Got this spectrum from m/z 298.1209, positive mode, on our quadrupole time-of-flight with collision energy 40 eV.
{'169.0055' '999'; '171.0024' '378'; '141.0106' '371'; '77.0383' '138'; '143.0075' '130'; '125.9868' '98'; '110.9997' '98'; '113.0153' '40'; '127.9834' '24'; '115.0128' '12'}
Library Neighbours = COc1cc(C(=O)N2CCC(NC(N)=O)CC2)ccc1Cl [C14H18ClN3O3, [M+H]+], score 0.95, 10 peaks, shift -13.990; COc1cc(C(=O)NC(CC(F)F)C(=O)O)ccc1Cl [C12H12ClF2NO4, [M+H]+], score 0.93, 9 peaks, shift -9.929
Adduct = [M+H]+
Formula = C15H20ClNO3
Diagnostic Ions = 77.0383 = phenyl
Groups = amide; alcohol; methoxy; benzene ring; pyrrolidine; aryl chloride
Smiles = COc1cc(C(=O)N2CCCC2C(C)(C)O)ccc1Cl
